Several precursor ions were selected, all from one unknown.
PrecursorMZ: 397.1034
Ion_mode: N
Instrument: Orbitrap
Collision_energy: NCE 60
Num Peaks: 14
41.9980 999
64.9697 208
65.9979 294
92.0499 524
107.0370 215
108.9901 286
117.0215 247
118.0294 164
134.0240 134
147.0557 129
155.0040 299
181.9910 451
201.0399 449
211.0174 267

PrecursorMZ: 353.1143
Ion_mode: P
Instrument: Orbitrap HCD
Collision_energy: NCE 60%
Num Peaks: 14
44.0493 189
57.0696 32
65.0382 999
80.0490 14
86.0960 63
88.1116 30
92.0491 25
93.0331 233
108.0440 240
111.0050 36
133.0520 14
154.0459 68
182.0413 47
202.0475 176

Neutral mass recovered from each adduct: 352.1052 from 397.1034 as [M+HCOO]-; 352.1070 from 353.1143 as [M+H]+.
formula	C14H19F3N2O3S
fragments	from the [M+HCOO]- precursor, 117.0215 C7H3NO-, 108.9901 C3F3O-, 92.0499 C6H6N-, 64.9697 HO2S-, 41.9980 CNO-
smiles	c1cc(S(=O)(=O)N(C)CCCC)ccc1NC(=O)CC(F)(F)F
